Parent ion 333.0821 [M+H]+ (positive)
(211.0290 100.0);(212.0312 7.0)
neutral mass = 332.0743
formula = C15H13FN4O2S
smiles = Cc1nc(-c2nnc[nH]2)sc1C(=O)OC(C)c1cccc(F)c1
instrument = Bruker timsTOF Pro 2
collision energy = 20 eV
ccs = 180.1
